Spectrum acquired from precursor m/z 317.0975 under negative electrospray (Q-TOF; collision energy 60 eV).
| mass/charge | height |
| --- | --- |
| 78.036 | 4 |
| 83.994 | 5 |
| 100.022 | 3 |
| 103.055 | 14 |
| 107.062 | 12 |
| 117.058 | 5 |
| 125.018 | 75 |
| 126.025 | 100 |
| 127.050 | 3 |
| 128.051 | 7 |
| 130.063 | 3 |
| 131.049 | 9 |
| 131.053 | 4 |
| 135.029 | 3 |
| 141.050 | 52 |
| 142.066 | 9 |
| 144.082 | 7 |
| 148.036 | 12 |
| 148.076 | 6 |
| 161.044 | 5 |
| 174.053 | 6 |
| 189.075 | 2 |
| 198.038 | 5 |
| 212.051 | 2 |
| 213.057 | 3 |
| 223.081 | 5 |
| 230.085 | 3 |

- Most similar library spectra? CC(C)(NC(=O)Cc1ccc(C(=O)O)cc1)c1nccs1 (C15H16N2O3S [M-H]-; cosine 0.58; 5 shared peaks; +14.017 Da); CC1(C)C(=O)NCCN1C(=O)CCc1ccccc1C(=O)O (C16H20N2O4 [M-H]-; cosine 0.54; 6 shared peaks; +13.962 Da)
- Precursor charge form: [M-H]-
- Candidate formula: C16H18N2O3S
- What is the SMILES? CC(C)(NC(=O)CCc1ccc(C(=O)O)cc1)c1nccs1
